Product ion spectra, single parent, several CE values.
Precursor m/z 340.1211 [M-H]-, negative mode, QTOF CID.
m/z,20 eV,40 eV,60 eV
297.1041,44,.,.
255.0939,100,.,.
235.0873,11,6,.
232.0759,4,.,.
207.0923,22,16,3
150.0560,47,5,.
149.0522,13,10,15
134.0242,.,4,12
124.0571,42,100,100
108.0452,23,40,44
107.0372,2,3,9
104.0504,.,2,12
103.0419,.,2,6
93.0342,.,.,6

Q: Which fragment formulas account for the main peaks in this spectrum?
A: 150.0560 C8H8NO2-; 134.0242 C7H4NO2-; 108.0452 C6H6NO-; 104.0504 C7H6N-
Q: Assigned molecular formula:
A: C17H16FN5O2
Q: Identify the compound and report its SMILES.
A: CC(=O)Nc1ccccc1OCc1nnnn1-c1cc(C)ccc1F
